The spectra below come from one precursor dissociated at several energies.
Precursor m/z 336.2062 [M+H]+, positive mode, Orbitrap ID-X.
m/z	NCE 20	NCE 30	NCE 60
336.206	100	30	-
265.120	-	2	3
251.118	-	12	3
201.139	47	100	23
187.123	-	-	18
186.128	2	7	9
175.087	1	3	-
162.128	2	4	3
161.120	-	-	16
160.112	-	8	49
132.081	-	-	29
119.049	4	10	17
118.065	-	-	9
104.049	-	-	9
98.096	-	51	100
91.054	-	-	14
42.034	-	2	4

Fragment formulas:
251.118 C16H15N2O+, 201.139 C13H17N2+, 187.123 C12H15N2+, 161.120 C11H15N+, 160.112 C11H14N+, 132.081 C9H10N+, 119.049 C8H7O+, 91.054 C7H7+
Which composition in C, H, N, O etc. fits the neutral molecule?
C21H25N3O
Structure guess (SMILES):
CC(=NNC(=O)c1ccccc1C)c1ccc(N2CCCCC2)cc1
Compound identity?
2-methyl-N'-{1-[4-(1-piperidinyl)phenyl]ethylidene}benzohydrazide
